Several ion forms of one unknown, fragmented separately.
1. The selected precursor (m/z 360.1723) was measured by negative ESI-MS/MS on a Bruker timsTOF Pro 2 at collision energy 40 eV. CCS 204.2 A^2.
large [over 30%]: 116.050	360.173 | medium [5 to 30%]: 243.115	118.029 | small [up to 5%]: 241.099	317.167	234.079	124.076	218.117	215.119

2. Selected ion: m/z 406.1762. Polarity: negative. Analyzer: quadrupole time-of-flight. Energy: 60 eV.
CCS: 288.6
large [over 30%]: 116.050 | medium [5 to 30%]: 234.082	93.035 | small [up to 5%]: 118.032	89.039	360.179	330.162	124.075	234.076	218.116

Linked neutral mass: 361.1796 from 360.1723 as [M-H]-, 361.1780 from 406.1762 as [M+HCOO]-
FORMULA	C22H23N3O2
FRAGMENTS	from the [M+HCOO]- precursor, 234.082 C15H10N2O-, 116.050 C8H6N-, 93.035 C6H5O-, 89.039 C7H5-
SMILES	CC1CCN(C(=O)c2ccc(NC(=O)c3cc4ccccn4c3)cc2)CC1
